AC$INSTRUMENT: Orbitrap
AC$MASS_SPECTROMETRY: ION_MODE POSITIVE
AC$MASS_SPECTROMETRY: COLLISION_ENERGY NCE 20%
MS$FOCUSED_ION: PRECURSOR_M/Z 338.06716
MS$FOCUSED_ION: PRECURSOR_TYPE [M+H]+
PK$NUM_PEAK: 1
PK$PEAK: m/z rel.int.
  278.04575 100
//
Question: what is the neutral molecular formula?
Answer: C13H14F3NO4S
Question: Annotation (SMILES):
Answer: O=C(O)CC1CCCN1S(=O)(=O)c1cccc(C(F)(F)F)c1
